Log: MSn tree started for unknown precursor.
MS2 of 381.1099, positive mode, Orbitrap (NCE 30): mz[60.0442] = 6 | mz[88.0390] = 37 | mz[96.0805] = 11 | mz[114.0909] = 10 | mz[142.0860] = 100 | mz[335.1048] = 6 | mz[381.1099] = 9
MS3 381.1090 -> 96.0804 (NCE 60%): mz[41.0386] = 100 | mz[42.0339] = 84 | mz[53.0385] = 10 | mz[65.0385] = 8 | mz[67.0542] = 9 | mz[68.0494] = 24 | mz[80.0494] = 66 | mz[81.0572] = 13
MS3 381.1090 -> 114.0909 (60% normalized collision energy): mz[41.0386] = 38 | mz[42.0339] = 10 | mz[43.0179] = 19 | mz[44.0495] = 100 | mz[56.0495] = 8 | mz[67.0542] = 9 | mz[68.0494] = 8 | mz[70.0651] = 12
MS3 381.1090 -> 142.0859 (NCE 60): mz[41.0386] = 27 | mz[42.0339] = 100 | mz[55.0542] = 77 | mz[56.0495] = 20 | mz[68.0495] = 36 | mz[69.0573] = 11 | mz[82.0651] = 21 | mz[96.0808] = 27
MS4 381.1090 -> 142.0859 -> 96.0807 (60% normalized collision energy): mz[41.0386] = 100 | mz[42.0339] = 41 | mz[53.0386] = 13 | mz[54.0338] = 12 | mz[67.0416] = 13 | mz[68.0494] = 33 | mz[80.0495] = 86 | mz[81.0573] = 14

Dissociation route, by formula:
C15H20F3N2O4S+ -(C9H10F3NO4S)-> C6H10N+
C15H20F3N2O4S+ -(C9H8F3NO3S)-> C6H12NO+
C15H20F3N2O4S+ -(C8H8F3NO2S)-> C7H12NO2+ -(CH2O2)-> C6H10N+
ADDUCT	[M+H]+
FORMULA	C15H19F3N2O4S
SMILES	Cc1cc(C(F)(F)F)ccc1S(=O)(=O)NC1CCN(CC(=O)O)CC1
